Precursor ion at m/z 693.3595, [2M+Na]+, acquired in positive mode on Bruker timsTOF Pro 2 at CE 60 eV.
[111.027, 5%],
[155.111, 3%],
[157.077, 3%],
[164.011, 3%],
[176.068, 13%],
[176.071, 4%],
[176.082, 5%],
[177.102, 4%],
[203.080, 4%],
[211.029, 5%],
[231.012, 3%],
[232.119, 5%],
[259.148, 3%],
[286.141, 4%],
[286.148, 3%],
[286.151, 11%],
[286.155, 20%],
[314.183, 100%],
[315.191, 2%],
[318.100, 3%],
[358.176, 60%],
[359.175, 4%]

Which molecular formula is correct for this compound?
C17H25N3O4
Best-matching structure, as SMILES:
CCc1noc(CC)c1CNC(=O)C1CCC(C(=O)O)N1C1CC1
What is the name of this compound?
1-cyclopropyl-5-{[(3,5-diethyl-1,2-oxazol-4-yl)methyl]carbamoyl}pyrrolidine-2-carboxylic acid
